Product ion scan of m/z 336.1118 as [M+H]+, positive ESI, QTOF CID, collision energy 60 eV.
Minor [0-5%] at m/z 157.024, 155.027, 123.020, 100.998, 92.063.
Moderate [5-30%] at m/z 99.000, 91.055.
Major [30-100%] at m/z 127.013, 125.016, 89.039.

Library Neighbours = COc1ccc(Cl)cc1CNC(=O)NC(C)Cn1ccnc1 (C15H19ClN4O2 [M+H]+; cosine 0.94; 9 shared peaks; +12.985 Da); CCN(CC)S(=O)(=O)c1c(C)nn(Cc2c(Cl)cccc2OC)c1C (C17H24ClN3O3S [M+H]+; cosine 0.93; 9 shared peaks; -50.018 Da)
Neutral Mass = 335.1037
Formula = C16H18ClN3O3
Rdbe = 9
Groups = amide, methoxy, benzene ring, aryl chloride
Smiles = CCCn1nc(C(=O)NCc2cc(Cl)ccc2OC)ccc1=O
